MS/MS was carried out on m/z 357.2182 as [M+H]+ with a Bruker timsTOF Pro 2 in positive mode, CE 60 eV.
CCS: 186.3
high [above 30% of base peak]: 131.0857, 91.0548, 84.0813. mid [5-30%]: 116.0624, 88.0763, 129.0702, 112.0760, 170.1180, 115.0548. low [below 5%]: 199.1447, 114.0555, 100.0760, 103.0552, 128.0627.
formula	C21H28N2O3
smiles	C(=O)(C1CCCc2ccccc21)N1CCCC(C(=O)N2CCOCC2)C1
name	4-[1-(1,2,3,4-tetrahydronaphthalene-1-carbonyl)piperidine-3-carbonyl]morpholine
